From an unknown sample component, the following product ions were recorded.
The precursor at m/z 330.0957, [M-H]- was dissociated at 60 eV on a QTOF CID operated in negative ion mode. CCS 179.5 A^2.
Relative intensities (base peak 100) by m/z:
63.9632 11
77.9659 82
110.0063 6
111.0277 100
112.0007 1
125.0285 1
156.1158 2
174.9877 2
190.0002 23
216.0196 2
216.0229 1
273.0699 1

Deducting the [M-H]- adduct from the precursor gives 330.0957 + 1.0073 = 331.1030 Da.
Candidates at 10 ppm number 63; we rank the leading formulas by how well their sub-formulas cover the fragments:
C9H20F2N5O2PS -4.1 ppm, 100%
C11H23FNO5PS +3.4 ppm, 99%
C13H21N3O3S2 +1.6 ppm, 98%
C8H16F3N7O2S -2.6 ppm, 98%
Rather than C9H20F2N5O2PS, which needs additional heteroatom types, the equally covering C13H21N3O3S2 is selected (+1.6 ppm, RDBE 5).
Which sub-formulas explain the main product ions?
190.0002 C6H8NO2S2-, loss of C7H12N2O
111.0277 C6H7S-, loss of C7H13N3O3S
110.0063 C5H4NS-, loss of C8H16N2O3S
77.9659 NO2S-, loss of C13H20N2OS
63.9632 O2S-, loss of C13H20N3OS
Cleavage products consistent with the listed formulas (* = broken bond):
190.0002 *NS(=O)(=O)c1ccc(CC)s1
111.0277 *c1ccc(CC)s1
77.9659 *NS(*)(=O)=O
Compound: CCc1ccc(S(=O)(=O)NC2CCN(CC(N)=O)CC2)s1; Formula: C13H21N3O3S2
